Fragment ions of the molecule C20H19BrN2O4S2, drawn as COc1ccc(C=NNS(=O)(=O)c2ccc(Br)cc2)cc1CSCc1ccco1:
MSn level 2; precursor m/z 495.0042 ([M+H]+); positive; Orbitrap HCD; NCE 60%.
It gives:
**>30%** 81.033 [C5H5O+]
**5-30%** 53.038 [C4H5+]; 131.060 [C8H7N2+]; 133.076 [C8H9N2+]; 147.055 [C8H7N2O+]; 148.076 [C9H10NO+]; 161.071 [C9H9N2O+]
**<5%** 106.065 [C7H8N+]; 119.060 [C7H7N2+]; 132.068 [C8H8N2+]; 162.079 [C9H10N2O+]; 163.087 [C9H11N2O+]
